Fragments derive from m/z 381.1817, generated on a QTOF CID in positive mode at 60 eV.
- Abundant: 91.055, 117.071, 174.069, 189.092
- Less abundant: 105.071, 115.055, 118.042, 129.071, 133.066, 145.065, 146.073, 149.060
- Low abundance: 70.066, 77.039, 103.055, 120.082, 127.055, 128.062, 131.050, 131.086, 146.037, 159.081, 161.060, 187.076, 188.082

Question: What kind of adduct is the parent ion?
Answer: [M+H]+
Question: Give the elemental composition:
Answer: C22H24N2O4
Question: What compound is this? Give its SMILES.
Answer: O1CCOc2c1cccc2C1CCCN1C(=O)CNC(=O)Cc1ccccc1
Question: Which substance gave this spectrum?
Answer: N-{2-[2-(2,3-dihydro-1,4-benzodioxin-5-yl)pyrrolidin-1-yl]-2-oxoethyl}-2-phenylacetamide
